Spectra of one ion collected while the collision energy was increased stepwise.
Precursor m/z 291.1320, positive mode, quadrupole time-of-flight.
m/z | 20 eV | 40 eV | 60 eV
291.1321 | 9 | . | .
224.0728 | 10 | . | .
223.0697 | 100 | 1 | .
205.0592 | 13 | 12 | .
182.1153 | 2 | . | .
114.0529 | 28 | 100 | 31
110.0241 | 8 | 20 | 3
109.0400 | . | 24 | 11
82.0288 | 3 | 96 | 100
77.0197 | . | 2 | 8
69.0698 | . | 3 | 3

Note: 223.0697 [C8H10F3N2O2+] is the top peak at low CE, replaced by 82.0288 [C4H4NO+] once the energy is high.
Adduct: [M+H]+
Formula: C13H17F3N2O2
Smiles: O=C(Cc1ccon1)N(CCC(F)(F)F)C1CCCC1
